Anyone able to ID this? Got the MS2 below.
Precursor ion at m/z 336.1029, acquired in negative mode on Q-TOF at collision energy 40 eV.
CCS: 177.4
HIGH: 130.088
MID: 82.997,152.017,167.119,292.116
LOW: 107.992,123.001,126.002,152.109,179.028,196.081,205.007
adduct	[M-H]-
fragments	292.116 C14H18N3O2S-, 179.028 C8H7N2OS-, 130.088 C6H12NO2-, 82.997 C4H3S-
neutral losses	CO2 (carbon dioxide) to 292.116
formula	C15H19N3O4S
name	3,3-dimethyl-2-{3-[5-(thiophen-3-yl)-1,3,4-oxadiazol-2-yl]propanamido}butanoic acid
smiles	C(Cc1nnc(-c2ccsc2)o1)C(=O)NC(C(=O)O)C(C)(C)C
